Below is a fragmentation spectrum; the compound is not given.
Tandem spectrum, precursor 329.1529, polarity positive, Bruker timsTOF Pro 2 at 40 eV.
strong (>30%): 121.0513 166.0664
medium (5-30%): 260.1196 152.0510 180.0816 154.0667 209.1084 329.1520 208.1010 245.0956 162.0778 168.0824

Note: [M+H]+ assumed; M = 329.1529 - 1.0073 = 328.1456 Da.
Taking C16H17FN6O from the 50 candidates at 10 ppm (+2.5 ppm error, RDBE 11).
Main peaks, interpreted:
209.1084 C11H14FN2O+, loss of C5H4N4
180.0816 C10H11FNO+, loss of C6H7N5
168.0824 C9H11FNO+, loss of C7H7N5
166.0664 C9H9FNO+, loss of C7H9N5
162.0778 C7H8N5+, loss of C9H10FNO
154.0667 C8H9FNO+, loss of C8H9N5
152.0510 C8H7FNO+, loss of C8H11N5
121.0513 C5H5N4+, loss of C11H13FN2O
Verdict: COc1cc(N2CCN(c3ccc4nncn4n3)CC2)ccc1F (formula C16H17FN6O).
